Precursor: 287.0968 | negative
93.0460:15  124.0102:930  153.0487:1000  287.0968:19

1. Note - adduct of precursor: [M-H]-
2. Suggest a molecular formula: C14H16N4OS
3. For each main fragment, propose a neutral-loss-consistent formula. 153.0487 C7H9N2S-, 124.0102 C5H4N2S-
4. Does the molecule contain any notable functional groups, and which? urea, thioether, pyridine
5. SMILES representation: CCSc1ccc(NC(=O)NCc2ccccn2)cn1
6. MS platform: Bruker timsTOF Pro 2
7. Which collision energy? 20 eV
8. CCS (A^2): 174.1
